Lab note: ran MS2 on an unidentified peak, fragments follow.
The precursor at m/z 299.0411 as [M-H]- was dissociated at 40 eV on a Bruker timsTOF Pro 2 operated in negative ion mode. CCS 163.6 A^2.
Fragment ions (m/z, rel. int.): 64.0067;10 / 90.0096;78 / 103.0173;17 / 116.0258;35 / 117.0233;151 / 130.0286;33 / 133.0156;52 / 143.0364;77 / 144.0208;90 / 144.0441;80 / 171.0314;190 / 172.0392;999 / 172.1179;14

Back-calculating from [M-H]-, 299.0411 + 1.0073 yields a neutral mass of 300.0484 Da.
Candidates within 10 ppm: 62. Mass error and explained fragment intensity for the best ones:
C8H9ClN8O3 -0.8 ppm, 99%
C14H9FN4OS +0.9 ppm, 99%
C13H8N4O5 -3.6 ppm, 99%
C11H7F3N4O3 +4.5 ppm, 99%
Equal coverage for C14H9FN4OS and C13H8N4O5 in the MS/MS; the formula we report is C14H9FN4OS (+0.9 ppm, RDBE 12).
Annotated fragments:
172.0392 C8H4N4O-, loss of C6H4FS
171.0314 C8H3N4O-, loss of C6H5FS
144.0208 C7H2N3O-, loss of C7H6FNS
143.0364 C7H3N4-, loss of C7H5FOS
116.0258 C6H2N3-, loss of C8H6FNOS
Assigned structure N#Cc1cnn2c(O)cc(CSc3ccccc3F)nc12; molecular formula C14H9FN4OS.
